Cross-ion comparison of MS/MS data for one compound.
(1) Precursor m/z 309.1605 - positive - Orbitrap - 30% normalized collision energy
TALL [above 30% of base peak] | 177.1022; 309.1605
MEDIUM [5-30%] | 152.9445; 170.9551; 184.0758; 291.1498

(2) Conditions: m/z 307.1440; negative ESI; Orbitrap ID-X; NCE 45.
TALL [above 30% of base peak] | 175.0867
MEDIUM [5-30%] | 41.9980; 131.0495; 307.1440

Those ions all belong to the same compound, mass 308.1532 from 309.1605 as [M+H]+; 308.1513 from 307.1440 as [M-H]-.
FORMULA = C19H20N2O2
FRAGMENTS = from the [M-H]- precursor, 175.0867 C10H11N2O-; 131.0495 C9H7O-; 41.9980 CNO-
SMILES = O=C(CCc1ccccc1)Nc1cccc(N2CCCC2=O)c1
